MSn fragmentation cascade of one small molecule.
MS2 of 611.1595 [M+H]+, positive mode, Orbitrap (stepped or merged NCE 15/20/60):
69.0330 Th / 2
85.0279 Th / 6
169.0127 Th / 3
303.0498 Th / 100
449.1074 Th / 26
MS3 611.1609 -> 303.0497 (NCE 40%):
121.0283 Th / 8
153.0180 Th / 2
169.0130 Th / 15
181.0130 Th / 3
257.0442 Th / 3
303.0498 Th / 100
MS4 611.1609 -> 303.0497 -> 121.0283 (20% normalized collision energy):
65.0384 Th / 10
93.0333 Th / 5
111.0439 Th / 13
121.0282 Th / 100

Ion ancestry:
C27H31O16+ -(C12H20O9)-> C15H11O7+
1. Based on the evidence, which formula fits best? C27H30O16
2. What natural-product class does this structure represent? Shikimates and Phenylpropanoids; Flavonoids; Flavonols
3. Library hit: Sinocrassoside C1
4. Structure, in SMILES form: CC1OC(Oc2cc(O)c3c(=O)c(OC4OC(CO)C(O)C(O)C4O)c(-c4ccc(O)cc4)oc3c2O)C(O)C(O)C1O
5. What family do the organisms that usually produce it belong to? Crassulaceae
